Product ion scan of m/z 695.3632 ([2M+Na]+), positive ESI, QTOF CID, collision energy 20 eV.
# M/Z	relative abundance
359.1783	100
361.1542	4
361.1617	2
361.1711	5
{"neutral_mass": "336.1871", "formula": "C18H28N2O2S"}
